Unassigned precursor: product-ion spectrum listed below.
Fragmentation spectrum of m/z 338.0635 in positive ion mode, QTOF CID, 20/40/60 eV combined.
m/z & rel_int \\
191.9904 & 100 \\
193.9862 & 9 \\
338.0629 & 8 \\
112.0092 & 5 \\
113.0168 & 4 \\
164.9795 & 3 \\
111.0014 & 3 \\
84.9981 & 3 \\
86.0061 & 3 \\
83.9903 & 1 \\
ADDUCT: [M+H]+
FORMULA: C14H15N3O3S2
SMILES: NS(=O)(=O)c1cnc(N2CC=C(c3ccc(O)cc3)CC2)s1
